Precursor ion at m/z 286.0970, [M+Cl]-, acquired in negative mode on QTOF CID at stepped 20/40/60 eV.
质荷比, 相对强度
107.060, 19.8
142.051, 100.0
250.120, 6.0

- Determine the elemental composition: C12H17N3O3
- Peak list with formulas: 250.120 C12H16N3O3-, 142.051 C6H8NO3-, 107.060 C6H7N2-
- In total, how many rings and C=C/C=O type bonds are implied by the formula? 6
- Which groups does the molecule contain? alcohol, urea, pyridine
- Give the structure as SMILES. Cc1cc(NC(=O)NC2(CO)CCOC2)ccn1
